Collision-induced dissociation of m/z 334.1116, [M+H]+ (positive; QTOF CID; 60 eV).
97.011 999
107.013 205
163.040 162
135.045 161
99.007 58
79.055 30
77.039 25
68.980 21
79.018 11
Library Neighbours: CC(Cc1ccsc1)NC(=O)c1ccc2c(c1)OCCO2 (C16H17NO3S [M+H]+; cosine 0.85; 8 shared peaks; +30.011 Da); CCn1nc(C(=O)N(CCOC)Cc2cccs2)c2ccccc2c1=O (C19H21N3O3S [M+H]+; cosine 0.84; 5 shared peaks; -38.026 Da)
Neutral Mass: 333.1035
Formula: C17H19NO4S
Precursor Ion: C17H20NO4S+
Diagnostic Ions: 77.039 = phenyl
Smiles: COCCN(Cc1cccs1)C(=O)c1ccc2c(c1)OCCO2
